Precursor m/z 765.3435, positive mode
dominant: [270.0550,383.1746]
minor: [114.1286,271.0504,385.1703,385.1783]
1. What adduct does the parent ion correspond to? [2M+H]+
2. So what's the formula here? C17H26N4O4S
3. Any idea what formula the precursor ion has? C34H53N8O8S2+
4. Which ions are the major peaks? 383.1746 C17H27N4O4S+, 114.1286 C7H16N+
5. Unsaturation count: 7
6. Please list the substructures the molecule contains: amide, sulfonamide, pyrimidine
7. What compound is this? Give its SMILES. CC1CCCCC1NC(=O)Cn1cnc2c(c1=O)CCN(S(C)(=O)=O)C2
8. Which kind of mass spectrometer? Bruker timsTOF Pro 2
9. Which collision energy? 40 eV
10. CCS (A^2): 271.0
